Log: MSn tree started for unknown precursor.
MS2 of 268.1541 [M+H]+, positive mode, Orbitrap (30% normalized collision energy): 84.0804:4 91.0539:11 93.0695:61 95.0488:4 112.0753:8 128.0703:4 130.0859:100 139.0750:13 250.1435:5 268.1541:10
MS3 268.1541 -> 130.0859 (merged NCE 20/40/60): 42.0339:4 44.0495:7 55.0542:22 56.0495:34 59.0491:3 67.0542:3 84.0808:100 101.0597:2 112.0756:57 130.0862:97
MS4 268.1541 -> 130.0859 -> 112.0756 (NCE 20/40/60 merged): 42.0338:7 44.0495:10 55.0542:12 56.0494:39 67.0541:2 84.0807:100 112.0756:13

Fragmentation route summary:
C14H22NO4+ -(C8H10O2)-> C6H12NO2+ -(H2O)-> C6H10NO+
Formula	C14H21NO4
Smiles	O=C(O)C1CCCN(C(=O)C2CC23CCOCC3)C1
